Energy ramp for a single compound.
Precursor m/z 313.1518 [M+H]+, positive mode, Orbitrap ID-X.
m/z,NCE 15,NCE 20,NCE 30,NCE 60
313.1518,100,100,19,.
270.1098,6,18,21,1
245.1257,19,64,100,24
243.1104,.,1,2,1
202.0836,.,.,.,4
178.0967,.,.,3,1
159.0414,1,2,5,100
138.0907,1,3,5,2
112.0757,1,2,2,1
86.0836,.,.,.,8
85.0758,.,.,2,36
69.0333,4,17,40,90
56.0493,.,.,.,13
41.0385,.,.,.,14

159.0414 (C8H6F3+) becomes the base peak at high energy, while 313.1518 (C16H20F3N2O+) holds that role at low energy.
For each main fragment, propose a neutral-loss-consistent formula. 270.1098 C14H15F3NO+, 245.1257 C12H16F3N2+, 159.0414 C8H6F3+, 85.0758 C4H9N2+, 69.0333 C4H5O+, 56.0493 C3H6N+, 41.0385 C3H5+. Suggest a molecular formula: C16H19F3N2O. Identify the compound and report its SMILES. O=C(C1CC1)N1CCN(Cc2ccc(C(F)(F)F)cc2)CC1. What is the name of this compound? 1-cyclopropanecarbonyl-4-{[4-(trifluoromethyl)phenyl]methyl}piperazine.
